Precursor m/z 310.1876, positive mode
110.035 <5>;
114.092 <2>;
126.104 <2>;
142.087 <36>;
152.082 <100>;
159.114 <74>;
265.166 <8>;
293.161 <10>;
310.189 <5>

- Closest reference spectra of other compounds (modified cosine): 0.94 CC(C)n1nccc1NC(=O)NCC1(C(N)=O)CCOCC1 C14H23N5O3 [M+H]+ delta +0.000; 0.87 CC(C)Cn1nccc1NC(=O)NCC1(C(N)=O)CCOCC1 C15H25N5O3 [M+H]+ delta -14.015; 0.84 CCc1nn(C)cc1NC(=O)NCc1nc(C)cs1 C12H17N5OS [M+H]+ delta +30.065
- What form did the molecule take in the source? [M+H]+
- Monoisotopic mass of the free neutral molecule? 309.1801
- Elemental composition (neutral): C14H23N5O3
- Product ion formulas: 293.161 C14H21N4O3+; 265.166 C13H21N4O2+; 159.114 C7H15N2O2+; 152.082 C7H10N3O+; 142.087 C7H12NO2+
- Parent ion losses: H3N (ammonia) to 293.161; CH3NO (formamide (or NH3 + CO)) to 265.166
- Elucidated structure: C(=O)(NCC1(C(N)=O)CCOCC1)Nc1ccnn1CCC
- MS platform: Bruker timsTOF Pro 2
- CE: 20 eV
- CCS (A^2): 173.2
